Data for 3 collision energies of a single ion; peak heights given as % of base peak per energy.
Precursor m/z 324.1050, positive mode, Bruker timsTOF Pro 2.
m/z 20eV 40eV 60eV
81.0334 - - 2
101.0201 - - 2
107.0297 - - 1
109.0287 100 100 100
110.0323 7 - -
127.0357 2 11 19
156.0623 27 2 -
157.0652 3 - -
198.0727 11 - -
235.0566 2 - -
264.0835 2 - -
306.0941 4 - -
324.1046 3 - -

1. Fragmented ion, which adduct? [M+H]+
2. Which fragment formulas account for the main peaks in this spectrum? 198.0727 C10H10F2NO+, 156.0623 C8H8F2N+, 127.0357 C7H5F2+, 109.0287 C6H5O2+
3. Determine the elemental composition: C16H15F2NO4
4. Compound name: 3-{N-[(2,3-difluorophenyl)methyl]-1-(2-methylfuran-3-yl)formamido}propanoic acid
5. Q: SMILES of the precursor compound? Cc1occc1C(=O)N(CCC(=O)O)Cc1cccc(F)c1F
